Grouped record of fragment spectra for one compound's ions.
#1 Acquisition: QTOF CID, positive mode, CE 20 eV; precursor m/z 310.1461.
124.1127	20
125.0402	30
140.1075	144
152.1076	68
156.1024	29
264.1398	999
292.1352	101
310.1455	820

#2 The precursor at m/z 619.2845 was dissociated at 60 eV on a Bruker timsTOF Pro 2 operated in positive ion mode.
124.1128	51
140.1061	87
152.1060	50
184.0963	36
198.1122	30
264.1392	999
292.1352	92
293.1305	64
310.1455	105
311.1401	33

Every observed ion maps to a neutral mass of 309.1388 from 310.1461 as [M+H]+, 309.1386 from 619.2845 as [2M+H]+.
Molecular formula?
C16H20FNO4
Key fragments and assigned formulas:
from the [2M+H]+ precursor, 264.1392 C15H19FNO2+; 184.0963 C9H14NO3+; 152.1060 C9H14NO+; 140.1061 C8H14NO+; 124.1128 C8H14N+
SMILES:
O=C(O)CC1CCCN(C(=O)COc2cccc(F)c2)CC1
